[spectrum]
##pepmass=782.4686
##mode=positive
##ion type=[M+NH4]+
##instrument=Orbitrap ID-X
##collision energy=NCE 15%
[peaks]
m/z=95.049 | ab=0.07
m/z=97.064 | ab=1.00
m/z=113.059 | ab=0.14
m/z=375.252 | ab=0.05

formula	C41H64O13
precursor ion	C41H68NO13+
fragments	375.252 C23H35O4+; 113.059 C6H9O2+; 97.064 C6H9O+; 95.049 C6H7O+
class	Steroids and steroid derivatives / Steroid lactones
np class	Terpenoids; Steroids; Cardenolides
groups	lactone, alcohol, glycoside, steroid-type tetracycle
smiles	CC1OC(OC2C(O)CC(OC3C(O)CC(OC4CCC5(C)C(CCC6C5CCC5(C)C(C7=CC(=O)OC7)CCC65O)C4)OC3C)OC2C)CC(O)C1O
name	digitoxin
main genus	Digitalis
